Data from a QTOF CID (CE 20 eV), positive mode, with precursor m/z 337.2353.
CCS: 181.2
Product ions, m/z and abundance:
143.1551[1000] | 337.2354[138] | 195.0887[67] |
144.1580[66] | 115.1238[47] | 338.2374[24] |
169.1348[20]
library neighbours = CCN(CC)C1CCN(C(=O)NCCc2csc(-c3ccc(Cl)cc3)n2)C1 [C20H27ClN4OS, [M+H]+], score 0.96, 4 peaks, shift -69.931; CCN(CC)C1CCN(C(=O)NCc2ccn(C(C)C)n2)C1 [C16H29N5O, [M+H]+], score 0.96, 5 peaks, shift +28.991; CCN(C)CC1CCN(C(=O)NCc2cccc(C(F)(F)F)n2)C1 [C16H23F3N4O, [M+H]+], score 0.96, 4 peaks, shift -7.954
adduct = [M+H]+
candidate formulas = C16H28N6O2 (+1.9 ppm), C14H33N4O3P (-3.0 ppm), C21H30F2O (+4.6 ppm), C18H37ClOS (+7.9 ppm), C17H33FO5 (-9.5 ppm); 20 CHNOPSFCl formulas within 10 ppm
formula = C16H28N6O2
smiles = CCN(CC)C1CCN(C(=O)NCc2nnc(C3CCCO3)[nH]2)C1
